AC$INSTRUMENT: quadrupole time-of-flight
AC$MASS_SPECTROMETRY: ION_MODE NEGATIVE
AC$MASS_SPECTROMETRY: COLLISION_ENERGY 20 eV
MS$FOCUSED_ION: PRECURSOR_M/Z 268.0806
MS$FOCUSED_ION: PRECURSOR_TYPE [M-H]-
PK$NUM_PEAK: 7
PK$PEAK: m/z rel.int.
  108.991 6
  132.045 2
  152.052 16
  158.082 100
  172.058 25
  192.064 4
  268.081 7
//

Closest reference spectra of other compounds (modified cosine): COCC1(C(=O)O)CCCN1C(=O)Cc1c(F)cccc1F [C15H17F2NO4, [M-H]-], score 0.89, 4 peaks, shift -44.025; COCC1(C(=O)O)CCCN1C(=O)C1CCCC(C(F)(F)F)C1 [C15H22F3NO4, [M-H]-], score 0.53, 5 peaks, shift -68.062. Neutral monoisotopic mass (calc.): 269.0875. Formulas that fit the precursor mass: C10H14F3NO4 (+1.4 ppm), C8H11N7O4 (+2.3 ppm), C13H13F2NO3 (+5.7 ppm), C8H11F4N5O (-7.8 ppm); 22 CHNOPSFCl formulas within 10 ppm. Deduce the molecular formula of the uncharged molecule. C10H14F3NO4. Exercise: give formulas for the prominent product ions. 192.064 C8H9F3NO-, 172.058 C8H8F2NO-, 158.082 C7H12NO3-, 108.991 C3F3O-. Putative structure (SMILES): COCC1(C(=O)O)CCCN1C(=O)CC(F)(F)F.
